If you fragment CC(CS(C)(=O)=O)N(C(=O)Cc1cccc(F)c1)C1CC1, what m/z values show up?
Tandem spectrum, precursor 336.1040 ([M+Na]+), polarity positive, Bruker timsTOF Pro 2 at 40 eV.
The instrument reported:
93.0713 <0.03>
98.0969 <0.13> <C6H12N+>
109.0450 <0.19> <C7H6F+>
149.0763 <0.37>
194.0950 <0.04>
204.0382 <0.04>
206.0530 <0.06>
232.0688 <0.15>
234.1296 <1.00> <C14H17FNO+>
235.1286 <0.04>
260.0992 <0.05>
304.1268 <0.05>
